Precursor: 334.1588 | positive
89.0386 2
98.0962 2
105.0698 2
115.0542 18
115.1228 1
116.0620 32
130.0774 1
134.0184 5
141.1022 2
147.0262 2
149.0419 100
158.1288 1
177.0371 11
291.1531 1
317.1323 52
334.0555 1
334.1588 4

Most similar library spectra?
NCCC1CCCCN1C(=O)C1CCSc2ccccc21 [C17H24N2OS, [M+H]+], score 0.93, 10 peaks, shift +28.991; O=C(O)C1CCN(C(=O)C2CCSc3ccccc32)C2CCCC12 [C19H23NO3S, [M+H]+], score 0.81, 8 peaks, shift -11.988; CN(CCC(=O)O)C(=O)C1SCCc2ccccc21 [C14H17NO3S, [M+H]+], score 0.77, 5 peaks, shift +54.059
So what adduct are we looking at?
[M+H]+
Give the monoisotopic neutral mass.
333.1511
What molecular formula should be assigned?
C17H23N3O2S
Label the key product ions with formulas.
317.1323 C17H21N2O2S+; 177.0371 C10H9OS+; 149.0419 C9H9S+; 134.0184 C8H6S+; 116.0620 C9H8+; 115.0542 C9H7+
Identify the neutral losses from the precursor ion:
H3N (ammonia) to 317.1323
SMILES:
NC(=O)NCC1CCCN(C(=O)C2CCSc3ccccc32)C1
Which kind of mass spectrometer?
Orbitrap ID-X, MSn scans merged into one pseudo-MS2
Which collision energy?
stepped or merged NCE 15/20/40/60
